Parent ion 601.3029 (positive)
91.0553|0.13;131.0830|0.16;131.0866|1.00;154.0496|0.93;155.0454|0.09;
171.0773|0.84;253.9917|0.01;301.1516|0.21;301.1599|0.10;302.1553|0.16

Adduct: [2M+H]+
Formula: C17H20N2O3
Fragments: 171.0773 C7H11N2O3+; 155.0454 C6H7N2O3+; 154.0496 C7H8NO3+; 131.0866 C10H11+; 91.0553 C7H7+
Groups: amide; imide; benzene ring
Smiles: O=C(CCN1C(=O)CCC1=O)NC1(c2ccccc2)CCC1
Instrument: Bruker timsTOF Pro 2
Collision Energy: 40 eV
Ccs: 231.5
